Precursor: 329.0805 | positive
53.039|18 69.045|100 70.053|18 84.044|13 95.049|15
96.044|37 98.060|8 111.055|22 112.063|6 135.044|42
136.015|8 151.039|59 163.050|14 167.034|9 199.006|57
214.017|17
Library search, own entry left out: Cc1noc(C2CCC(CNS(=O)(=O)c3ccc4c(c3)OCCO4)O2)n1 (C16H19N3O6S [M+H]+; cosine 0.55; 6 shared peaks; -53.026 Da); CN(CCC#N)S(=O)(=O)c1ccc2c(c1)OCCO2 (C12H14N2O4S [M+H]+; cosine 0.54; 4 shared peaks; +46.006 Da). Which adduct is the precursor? [M+H]+. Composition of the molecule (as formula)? C13H16N2O6S. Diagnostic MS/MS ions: 135.044 = methylenedioxybenzyl or methoxybenzoyl. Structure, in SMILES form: COc1ccc(S(=O)(=O)NC2CC(=O)N(C)C2)cc1C(=O)O. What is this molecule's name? 2-methoxy-5-[(1-methyl-5-oxopyrrolidin-3-yl)sulfamoyl]benzoic acid. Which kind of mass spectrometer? Orbitrap ID-X. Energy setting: NCE 45.
